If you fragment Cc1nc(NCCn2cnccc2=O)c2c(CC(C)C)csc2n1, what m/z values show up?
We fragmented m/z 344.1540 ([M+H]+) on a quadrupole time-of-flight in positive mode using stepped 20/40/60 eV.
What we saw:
70.029=3% 79.029=4% 123.056=96% 190.044=6% 204.059=24% 205.067=21% 222.107=3% 248.122=65% 344.155=100%
